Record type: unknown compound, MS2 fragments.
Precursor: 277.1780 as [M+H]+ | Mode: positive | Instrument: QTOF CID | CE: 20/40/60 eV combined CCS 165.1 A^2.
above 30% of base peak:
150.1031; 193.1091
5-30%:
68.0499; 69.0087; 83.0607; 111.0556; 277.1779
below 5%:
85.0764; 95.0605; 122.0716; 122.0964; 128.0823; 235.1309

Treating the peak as [M+H]+ leaves a neutral of 277.1780 - 1.0073 = 276.1707 Da.
Entry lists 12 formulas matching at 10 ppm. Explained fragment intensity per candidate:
C15H23F3O +2.3 ppm, 48%
C13H20N6O +3.1 ppm, 100%
C17H24O3 -6.6 ppm, 49%
C12H24N2O5 +8.0 ppm, 39%
Since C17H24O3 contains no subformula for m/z 69.0087, and C13H20N6O yields C2HN2O+, the latter is preferred.
Selected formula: C13H20N6O (error +3.1 ppm, RDBE 7).
Explained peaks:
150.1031 C8H12N3+, loss of C5H9N3O
111.0556 C5H7N2O+, loss of C8H14N4
83.0607 C4H7N2+, loss of C9H14N4O
69.0087 C2HN2O+, loss of C11H20N4
68.0499 C4H6N+, loss of C9H15N5O
Fragment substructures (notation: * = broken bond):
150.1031 *C1CCCn2nc(CC)nc21
111.0556 *c1nc(C(C)C)no1
69.0087 *c1noc(*)n1
Identification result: N-{2-ethyl-5H,6H,7H,8H-[1,2,4]triazolo[1,5-a]pyridin-8-yl}-3-(propan-2-yl)-1,2,4-oxadiazol-5-amine (C13H20N6O) with SMILES CCc1nc2n(n1)CCCC2Nc1nc(C(C)C)no1.
